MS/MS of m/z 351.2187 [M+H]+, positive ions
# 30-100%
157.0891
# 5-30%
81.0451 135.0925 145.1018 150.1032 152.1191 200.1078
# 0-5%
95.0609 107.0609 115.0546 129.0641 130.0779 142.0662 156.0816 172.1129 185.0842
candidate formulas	C21H26N4O (+2.2 ppm), C18H36ClO2P (-7.8 ppm), C21H31FOS (+9.9 ppm); 27 CHNOPSFCl formulas within 10 ppm
formula	C21H26N4O
groups	amide; benzene ring; indole; piperidine; pyrazole
smiles	CC(C)(C)c1ccc2cc(C(=O)N3CCC(c4ccn[nH]4)CC3)[nH]c2c1
instrument	Bruker timsTOF Pro 2
collision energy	60 eV
ccs	195.4
